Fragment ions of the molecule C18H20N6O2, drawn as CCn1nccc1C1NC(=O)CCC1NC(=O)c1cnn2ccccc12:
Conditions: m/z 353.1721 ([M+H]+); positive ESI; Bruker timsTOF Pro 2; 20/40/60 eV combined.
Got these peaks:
Strong [above 30% of base peak]: 145.040 [C8H5N2O+] | Medium [5-30%]: 117.045 [C7H5N2+]; 191.130 [C10H15N4+] | Weak [below 5%]: 90.034 [C6H4N+]; 122.072 [C6H8N3+]; 353.173 [C18H21N6O2+]
Ion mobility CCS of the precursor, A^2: 188.6
